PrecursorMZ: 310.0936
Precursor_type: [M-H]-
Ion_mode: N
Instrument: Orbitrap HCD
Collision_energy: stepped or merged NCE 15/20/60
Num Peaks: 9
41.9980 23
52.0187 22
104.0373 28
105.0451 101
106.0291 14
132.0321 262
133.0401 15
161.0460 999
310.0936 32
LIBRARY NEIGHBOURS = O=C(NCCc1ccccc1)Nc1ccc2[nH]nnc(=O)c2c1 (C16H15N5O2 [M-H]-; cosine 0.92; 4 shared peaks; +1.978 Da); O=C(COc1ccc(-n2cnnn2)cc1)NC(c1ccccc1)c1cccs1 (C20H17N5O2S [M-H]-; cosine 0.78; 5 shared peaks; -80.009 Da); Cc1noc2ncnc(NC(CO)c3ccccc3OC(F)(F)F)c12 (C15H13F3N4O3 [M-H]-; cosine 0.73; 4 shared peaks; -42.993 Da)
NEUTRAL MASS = 311.1018
FORMULA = C15H13N5O3
FRAGMENTS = 161.0460 C7H5N4O-; 105.0451 C6H5N2-
SMILES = COc1ccc(NC(=O)Nc2ccc3[nH]nnc(=O)c3c2)cc1
